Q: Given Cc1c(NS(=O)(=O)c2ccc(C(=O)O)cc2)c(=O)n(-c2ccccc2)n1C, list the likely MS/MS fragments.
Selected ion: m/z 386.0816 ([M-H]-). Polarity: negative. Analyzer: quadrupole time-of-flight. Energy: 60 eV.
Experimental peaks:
Peak m/z:
121.0296 93.0346 76.0321 77.0397 137.0243 120.0222 139.9943 63.9628 141.0025 92.0504
RA:
100 85 62 54 25 23 23 21 20 15
CCS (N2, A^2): 184.6
